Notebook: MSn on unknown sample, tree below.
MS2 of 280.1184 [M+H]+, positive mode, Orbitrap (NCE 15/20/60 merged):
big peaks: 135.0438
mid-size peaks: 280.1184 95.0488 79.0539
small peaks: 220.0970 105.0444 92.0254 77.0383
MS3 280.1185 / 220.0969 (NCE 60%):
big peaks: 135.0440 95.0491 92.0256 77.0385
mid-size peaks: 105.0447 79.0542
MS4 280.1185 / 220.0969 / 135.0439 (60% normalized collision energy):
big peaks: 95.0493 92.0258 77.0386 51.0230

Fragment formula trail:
C14H18NO5+, minus C2H4O2 gives C12H14NO3+, minus C4H7NO gives C8H7O2+
FORMULA: C14H17NO5
SMILES: COc1ccccc1C(=O)N1CCOCC1CC(=O)O
